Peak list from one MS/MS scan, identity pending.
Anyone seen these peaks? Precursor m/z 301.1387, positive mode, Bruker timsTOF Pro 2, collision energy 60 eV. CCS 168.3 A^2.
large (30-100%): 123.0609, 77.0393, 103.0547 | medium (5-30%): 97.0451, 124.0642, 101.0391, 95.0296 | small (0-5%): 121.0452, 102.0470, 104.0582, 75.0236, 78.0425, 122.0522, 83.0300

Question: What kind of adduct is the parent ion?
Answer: [M+H]+
Question: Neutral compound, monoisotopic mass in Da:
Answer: 300.1308
Question: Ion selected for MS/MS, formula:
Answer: C14H22FN2O2S+
Question: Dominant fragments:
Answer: 123.0609 C8H8F+, 103.0547 C8H7+, 97.0451 C6H6F+
Question: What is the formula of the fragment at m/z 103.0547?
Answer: C8H7+
Question: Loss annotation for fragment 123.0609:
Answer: C6H14N2O2S
Question: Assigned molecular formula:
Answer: C14H21FN2O2S
Question: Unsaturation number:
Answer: 5
Question: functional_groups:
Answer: tertiary amine, sulfonamide, benzene ring, pyrrolidine, aryl fluoride
Question: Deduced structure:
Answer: CCNS(=O)(=O)C1CCN(Cc2ccc(F)cc2C)C1
